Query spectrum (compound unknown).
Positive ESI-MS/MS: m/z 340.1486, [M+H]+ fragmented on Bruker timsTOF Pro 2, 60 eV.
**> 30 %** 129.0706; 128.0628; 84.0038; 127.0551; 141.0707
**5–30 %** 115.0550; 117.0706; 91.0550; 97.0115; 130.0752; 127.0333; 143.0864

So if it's [M+H]+, the molecule itself is 340.1486 - 1.0073 = 339.1413 Da.
Formula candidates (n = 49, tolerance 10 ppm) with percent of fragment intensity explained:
C16H22FN3O2S -1.0 ppm, 100%
C14H16F3N7 -1.8 ppm, 97%
C13H20F3N3O4 +2.2 ppm, 100%
C19H21N3OS +2.3 ppm, 97%
C13H23F2N3O3S -4.4 ppm, 100%
Coverage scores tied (C19H21N3OS, C13H20F3N3O4); formula set to C19H21N3OS (+2.3 ppm, RDBE 11).
Breaking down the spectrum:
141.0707 C11H9+, loss of C8H13N3OS
129.0706 C10H9+, loss of C9H13N3OS
128.0628 C10H8+, loss of C9H14N3OS
127.0551 C10H7+, loss of C9H15N3OS
115.0550 C9H7+, loss of C10H15N3OS
Our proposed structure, C1c2ccccc2CC2CCC1C2NC(=O)c1snnc1C1CC1, matches the formula C19H21N3OS.
